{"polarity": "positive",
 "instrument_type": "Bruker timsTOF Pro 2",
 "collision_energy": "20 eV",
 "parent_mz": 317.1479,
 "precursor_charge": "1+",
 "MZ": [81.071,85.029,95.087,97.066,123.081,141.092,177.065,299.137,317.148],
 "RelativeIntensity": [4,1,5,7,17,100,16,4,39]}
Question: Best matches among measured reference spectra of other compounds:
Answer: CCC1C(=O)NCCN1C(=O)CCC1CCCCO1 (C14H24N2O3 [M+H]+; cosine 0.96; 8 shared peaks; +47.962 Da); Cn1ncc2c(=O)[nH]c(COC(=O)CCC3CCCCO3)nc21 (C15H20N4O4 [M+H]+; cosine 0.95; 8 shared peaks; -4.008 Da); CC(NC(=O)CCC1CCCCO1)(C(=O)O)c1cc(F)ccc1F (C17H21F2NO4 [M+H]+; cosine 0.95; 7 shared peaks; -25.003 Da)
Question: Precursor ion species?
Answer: [M+H]+
Question: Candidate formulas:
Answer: C12H20F4N2O3 (-1.2 ppm), C15H19F3N2O2 (+2.4 ppm), C12H21ClN6O2 (-2.6 ppm), C20H22ClF (+3.8 ppm), C15H25ClN2OS (+9.5 ppm); 42 CHNOPSFCl formulas within 10 ppm
Question: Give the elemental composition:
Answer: C15H19F3N2O2
Question: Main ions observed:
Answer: 177.065 C7H8F3N2+, 141.092 C8H13O2+, 97.066 C6H9O+
Question: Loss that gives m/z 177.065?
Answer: C8H12O2
Question: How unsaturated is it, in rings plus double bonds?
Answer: 6
Question: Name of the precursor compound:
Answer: 3-(oxan-2-yl)-N-{[6-(trifluoromethyl)pyridin-2-yl]methyl}propanamide
Question: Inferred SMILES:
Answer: O=C(CCC1CCCCO1)NCc1cccc(C(F)(F)F)n1
